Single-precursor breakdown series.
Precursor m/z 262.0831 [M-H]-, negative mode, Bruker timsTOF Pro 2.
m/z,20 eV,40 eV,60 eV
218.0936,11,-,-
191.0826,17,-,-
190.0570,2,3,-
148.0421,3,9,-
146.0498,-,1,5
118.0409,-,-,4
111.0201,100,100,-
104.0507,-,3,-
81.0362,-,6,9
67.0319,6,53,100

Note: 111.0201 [C4H3N2O2-] is the top peak at low CE, replaced by 67.0319 [C3H3N2-] once the energy is high.
FRAGMENTS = 218.0936 C11H12N3O2-, 111.0201 C4H3N2O2-, 67.0319 C3H3N2-
FORMULA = C12H13N3O4
SMILES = Cc1coc(C(=O)NCCn2cnc(C(=O)O)c2)c1
NAME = 1-{2-[(4-methylfuran-2-yl)formamido]ethyl}-1H-imidazole-4-carboxylic acid
